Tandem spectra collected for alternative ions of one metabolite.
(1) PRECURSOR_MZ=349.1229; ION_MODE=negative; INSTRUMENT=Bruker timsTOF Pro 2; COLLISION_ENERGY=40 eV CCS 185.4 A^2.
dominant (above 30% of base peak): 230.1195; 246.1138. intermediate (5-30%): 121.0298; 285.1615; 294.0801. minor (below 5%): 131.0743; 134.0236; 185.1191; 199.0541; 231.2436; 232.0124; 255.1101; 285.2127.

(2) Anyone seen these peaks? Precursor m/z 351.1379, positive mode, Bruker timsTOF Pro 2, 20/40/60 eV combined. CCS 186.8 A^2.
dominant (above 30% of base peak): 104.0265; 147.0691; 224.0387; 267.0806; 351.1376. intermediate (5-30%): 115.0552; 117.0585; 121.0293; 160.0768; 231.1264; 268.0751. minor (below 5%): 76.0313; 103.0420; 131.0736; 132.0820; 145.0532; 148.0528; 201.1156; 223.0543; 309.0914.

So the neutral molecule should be 350.1302 from 349.1229 as [M-H]-; 350.1306 from 351.1379 as [M+H]+.
Question: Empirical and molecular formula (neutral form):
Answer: C17H22N2O4S
Question: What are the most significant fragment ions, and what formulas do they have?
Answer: from the [M+H]+ precursor, 267.0806 C12H15N2O3S+; 224.0387 C10H10NO3S+; 160.0768 C10H10NO+; 147.0691 C9H9NO+; 104.0265 C7H4O+
Question: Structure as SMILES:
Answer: C1CN(C(=O)c2ccc(S(=O)(=O)NC3CC3)cc2)C(C2CC2)CO1
